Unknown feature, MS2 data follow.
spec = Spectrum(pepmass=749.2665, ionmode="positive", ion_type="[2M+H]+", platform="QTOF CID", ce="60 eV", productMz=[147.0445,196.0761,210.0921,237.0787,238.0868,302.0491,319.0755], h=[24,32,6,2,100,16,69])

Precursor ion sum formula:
C38H45N4O8S2+
MolecularFormula:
C19H22N2O4S
In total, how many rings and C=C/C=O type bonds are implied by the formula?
10
Assigned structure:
CC(C)(C)NS(=O)(=O)c1cccc(NC(=O)c2ccc3c(c2)CCO3)c1
Library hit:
N-[3-(tert-butylsulfamoyl)phenyl]-2,3-dihydro-1-benzofuran-5-carboxamide
